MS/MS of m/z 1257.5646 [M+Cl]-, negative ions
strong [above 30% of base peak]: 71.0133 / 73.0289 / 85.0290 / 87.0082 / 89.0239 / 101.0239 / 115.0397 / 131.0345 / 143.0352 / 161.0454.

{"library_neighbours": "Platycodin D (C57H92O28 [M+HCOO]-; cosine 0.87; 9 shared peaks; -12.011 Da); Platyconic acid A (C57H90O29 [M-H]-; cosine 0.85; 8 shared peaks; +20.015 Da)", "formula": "C58H94O27", "fragments": "131.0345 C5H7O4-, 115.0397 C5H7O3-, 101.0239 C4H5O3-, 89.0239 C3H5O3-, 87.0082 C3H3O3-, 85.0290 C4H5O2-, 73.0289 C3H5O2-, 71.0133 C3H3O2-", "class": "Lipids and lipid-like molecules / Prenol lipids", "np_class": "Terpenoids; Triterpenoids; Oleanane triterpenoids", "smiles": "CC1OC(OC2C(OC(=O)C34CCC(C)(C)CC3C3=CCC5C6(C)CC(O)C(OC7OC(CO)C(O)C(O)C7O)C(C)(CO)C6CCC5(C)C3(C)CC4)OC(CO)C(O)C2O)C(O)C(OC2OCC(O)(CO)C2O)C1OC1OCC(O)C(O)C1O", "name": "Polygalasaponin V", "reported_from": "Polygala japonica", "instrument": "Orbitrap ID-X", "collision_energy": "NCE 60"}
